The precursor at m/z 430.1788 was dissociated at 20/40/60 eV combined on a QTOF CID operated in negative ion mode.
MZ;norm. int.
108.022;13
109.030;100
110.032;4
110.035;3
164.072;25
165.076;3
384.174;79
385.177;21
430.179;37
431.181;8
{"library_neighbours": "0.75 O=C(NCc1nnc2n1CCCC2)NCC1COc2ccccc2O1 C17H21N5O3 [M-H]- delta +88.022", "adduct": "[M+HCOO]-", "formula": "C21H24FN3O3", "fragments": "384.174 C21H23FN3O3-; 164.072 C9H10NO2-; 109.030 C6H5O2-", "groups": "aniline nitrogen, urea, benzene ring, piperidine, aryl fluoride", "smiles": "O=C(NCC1COc2ccccc2O1)NC1CCN(c2ccc(F)cc2)CC1", "name": "1-[(2,3-dihydro-1,4-benzodioxin-2-yl)methyl]-3-[1-(4-fluorophenyl)piperidin-4-yl]urea"}
